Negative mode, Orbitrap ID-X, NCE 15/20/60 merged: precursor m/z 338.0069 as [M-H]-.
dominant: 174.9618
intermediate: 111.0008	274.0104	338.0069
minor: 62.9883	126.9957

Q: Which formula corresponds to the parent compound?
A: C12H12ClF2NO4S
Q: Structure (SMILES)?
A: O=C(O)C1CCN(S(=O)(=O)c2cccc(Cl)c2)CC1(F)F
